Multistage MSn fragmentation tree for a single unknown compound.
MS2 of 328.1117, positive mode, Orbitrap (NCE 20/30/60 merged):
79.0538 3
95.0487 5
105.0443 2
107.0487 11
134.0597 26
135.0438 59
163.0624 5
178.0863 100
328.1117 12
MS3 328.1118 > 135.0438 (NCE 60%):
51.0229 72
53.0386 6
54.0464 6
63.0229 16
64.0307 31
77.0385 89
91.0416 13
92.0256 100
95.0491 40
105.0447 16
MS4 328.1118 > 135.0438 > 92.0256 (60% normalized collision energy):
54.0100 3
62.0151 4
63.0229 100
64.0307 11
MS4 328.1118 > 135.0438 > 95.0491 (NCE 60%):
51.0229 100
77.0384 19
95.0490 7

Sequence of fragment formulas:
C17H18N3O2S+ -(C9H11N3S)-> C8H7O2+ -(C2H3O)-> C6H4O+
C17H18N3O2S+ -(C9H11N3S)-> C8H7O2+ -(C2O)-> C6H7O+
Adduct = [M+H]+
Formula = C17H17N3O2S
Smiles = COc1ccccc1C(=O)NCCn1ccc(-c2cccs2)n1
